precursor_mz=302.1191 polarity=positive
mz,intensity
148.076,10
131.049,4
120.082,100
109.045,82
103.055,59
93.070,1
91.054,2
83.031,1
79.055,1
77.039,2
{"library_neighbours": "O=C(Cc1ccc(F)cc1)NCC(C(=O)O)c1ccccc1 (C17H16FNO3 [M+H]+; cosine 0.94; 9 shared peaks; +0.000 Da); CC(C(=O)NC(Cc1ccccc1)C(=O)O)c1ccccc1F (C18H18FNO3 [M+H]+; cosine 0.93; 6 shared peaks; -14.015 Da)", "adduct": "[M+H]+", "candidate_formulas": "C17H16FNO3 (+1.3 ppm), C13H15N7S (+2.9 ppm), C12H16F5NO2 (+5.7 ppm), C8H21FN5O2PS (-6.4 ppm), C11H25Cl2N3S (-9.3 ppm); 40 CHNOPSFCl formulas within 10 ppm", "formula": "C17H16FNO3", "diagnostic_ions": "109.045 = fluorobenzyl, 91.054 = benzyl/tropylium", "groups": "carboxylic acid, amide, benzene ring, aryl fluoride", "smiles": "O=C(Cc1ccccc1F)NCC(C(=O)O)c1ccccc1", "instrument": "Bruker timsTOF Pro 2", "collision_energy": "40 eV", "ccs": "163.0"}
